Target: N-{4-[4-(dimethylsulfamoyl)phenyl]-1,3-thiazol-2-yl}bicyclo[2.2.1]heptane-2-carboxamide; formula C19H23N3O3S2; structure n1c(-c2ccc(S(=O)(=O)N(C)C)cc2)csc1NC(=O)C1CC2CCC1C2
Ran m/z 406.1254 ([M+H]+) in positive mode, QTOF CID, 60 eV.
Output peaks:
strong (>30%): 95.086 [C7H11+] 176.041 [C9H8N2S+]
medium (5-30%): 134.019 175.033 [C9H7N2S+] 284.053
weak (<5%): 93.070 [C7H9+] 104.050 [C7H6N+] 108.012 [C2H6NO2S+]
Collision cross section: 207.9
